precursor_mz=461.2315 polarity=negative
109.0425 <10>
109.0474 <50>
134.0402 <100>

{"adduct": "[M+HCOO]-", "neutral_mass": "416.2336", "candidate_formulas": "C21H29FN6O2 (-0.7 ppm), C23H41ClS2 (-1.3 ppm), C24H28N6O (+2.0 ppm), C15H35Cl2FN8 (-3.1 ppm), C29H30F2 (+4.2 ppm); 83 CHNOPSFCl formulas within 10 ppm", "formula": "C21H29FN6O2", "fragments": "134.0402 C8H5FN-; 109.0474 C7H6F-", "rdbe": "10", "smiles": "Cc1nnnn1C(Cc1ccc(F)cc1)C(=O)N1CCC(CN2CCOCC2)CC1", "instrument": "Bruker timsTOF Pro 2", "collision_energy": "40 eV", "ccs": "212.0"}
